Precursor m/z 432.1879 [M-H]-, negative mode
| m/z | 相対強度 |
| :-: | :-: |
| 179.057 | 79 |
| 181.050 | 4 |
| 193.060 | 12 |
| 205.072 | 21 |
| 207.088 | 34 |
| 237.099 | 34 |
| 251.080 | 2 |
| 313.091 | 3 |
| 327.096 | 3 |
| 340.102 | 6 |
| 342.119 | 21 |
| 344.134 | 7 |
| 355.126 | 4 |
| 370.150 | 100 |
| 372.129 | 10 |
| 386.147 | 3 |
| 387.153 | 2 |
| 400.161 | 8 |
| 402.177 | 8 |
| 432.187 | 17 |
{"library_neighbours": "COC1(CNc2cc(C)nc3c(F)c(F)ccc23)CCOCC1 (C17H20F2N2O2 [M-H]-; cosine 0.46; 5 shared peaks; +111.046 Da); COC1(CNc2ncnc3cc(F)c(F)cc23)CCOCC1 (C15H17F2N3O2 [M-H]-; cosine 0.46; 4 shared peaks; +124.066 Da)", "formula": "C20H27N5O6", "fragments": "372.129 C17H18N5O5-; 370.150 C18H20N5O4-; 342.119 C16H16N5O4-; 237.099 C10H13N4O3-; 207.088 C9H11N4O2-; 205.072 C9H9N4O2-; 193.060 C7H7N5O2-; 179.057 C7H7N4O2-", "groups": "alcohol; methoxy; benzene ring; imidazole; pyrimidine", "name": "Sdz mks 492", "smiles": "COCCn1c(NC(CO)c2ccc(OC)c(OC)c2)nc2c1c(=O)n(C)c(=O)n2C", "instrument": "Orbitrap ID-X", "collision_energy": "NCE 30%"}
